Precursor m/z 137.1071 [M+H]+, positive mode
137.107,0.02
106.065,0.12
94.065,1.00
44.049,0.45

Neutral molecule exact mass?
136.1000
Formula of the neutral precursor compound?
C8H12N2
What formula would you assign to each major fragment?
106.065 C7H8N+, 94.065 C6H8N+, 44.049 C2H6N+
Losses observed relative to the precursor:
CH5N (methylamine) to 106.065
Compound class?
Organic nitrogen compounds > Organonitrogen compounds > Amines
NPClassifier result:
Alkaloids > Nicotinic acid alkaloids
Proposed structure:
CNCCc1ccccn1
What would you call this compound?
betahistine
Instrument:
Orbitrap ID-X
Which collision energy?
NCE 30%
